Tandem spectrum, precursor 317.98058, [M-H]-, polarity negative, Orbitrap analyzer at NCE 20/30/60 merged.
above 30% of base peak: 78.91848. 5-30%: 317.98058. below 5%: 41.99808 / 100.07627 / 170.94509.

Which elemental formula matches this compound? C11H14BrNO3S
Which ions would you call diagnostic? 78.91848 = bromide; 41.99808 = cyanate
Candidate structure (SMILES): c1cccc(S(=O)(=O)NC(=O)CCCC)c1Br
